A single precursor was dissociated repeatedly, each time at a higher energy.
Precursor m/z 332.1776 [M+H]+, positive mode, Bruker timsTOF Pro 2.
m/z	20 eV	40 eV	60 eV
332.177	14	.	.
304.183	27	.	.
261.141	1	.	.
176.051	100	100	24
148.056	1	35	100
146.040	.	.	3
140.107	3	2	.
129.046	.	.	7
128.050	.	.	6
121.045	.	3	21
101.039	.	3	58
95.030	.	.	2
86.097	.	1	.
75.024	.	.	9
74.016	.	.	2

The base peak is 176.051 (C10H7FNO+) when the collision energy is low and 148.056 (C9H7FN+) when it is high.
fragments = 304.183 C17H23FN3O+; 176.051 C10H7FNO+; 148.056 C9H7FN+; 121.045 C8H6F+
formula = C18H22FN3O2
smiles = CCCC1(C)C(=O)NCCN1Cc1ccc(-c2ncco2)cc1F
